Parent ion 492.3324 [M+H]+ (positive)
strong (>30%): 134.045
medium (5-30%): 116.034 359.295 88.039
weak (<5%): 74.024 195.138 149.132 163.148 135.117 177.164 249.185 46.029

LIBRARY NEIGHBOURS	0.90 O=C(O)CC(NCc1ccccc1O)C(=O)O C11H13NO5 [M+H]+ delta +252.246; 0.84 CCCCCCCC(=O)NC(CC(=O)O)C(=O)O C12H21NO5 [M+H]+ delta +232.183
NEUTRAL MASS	491.3247
FORMULA	C28H45NO6
GROUPS	carboxylic acid, ester, primary amine, steroid-type tetracycle
SMILES	NC(CC(=O)O)C(=O)OC1CCC2(C)C(CCC3C2CCC2(C)C(C(C)CCC(=O)O)CCC32)C1
NAME	alpha-2,3-sialyltransferase-IN-1
INSTRUMENT	Orbitrap ID-X
COLLISION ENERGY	20% (normalized)
